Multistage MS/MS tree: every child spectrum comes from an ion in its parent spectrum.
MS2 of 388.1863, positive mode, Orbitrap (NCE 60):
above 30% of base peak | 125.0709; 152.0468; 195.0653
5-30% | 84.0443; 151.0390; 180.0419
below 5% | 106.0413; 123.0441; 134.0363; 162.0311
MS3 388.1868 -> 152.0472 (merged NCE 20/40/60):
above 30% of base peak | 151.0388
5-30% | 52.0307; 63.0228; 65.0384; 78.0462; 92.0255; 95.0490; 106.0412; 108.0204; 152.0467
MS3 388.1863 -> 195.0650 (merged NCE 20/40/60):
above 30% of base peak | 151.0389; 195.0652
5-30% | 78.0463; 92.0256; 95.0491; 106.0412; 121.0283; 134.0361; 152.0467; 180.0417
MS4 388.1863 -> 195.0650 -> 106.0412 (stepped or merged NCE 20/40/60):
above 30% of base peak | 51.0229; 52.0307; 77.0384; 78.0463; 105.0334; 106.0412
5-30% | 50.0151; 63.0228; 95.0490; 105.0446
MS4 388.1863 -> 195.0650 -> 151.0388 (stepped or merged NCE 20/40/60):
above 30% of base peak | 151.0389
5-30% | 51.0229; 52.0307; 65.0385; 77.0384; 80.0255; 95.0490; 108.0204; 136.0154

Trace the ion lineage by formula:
C20H26N3O5+ -(C12H18N3O2)-> C8H8O3+
C20H26N3O5+ -(C10H15N3O)-> C10H11O4+ -(C3H5O3)-> C7H6O+
C20H26N3O5+ -(C10H15N3O)-> C10H11O4+ -(C2H4O)-> C8H7O3+
How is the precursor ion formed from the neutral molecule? [M+H]+. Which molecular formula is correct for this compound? C20H25N3O5. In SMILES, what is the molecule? COc1ccc(C(=O)N2CCC(Oc3cc(C)nc(C)n3)C2)c(OC)c1OC.
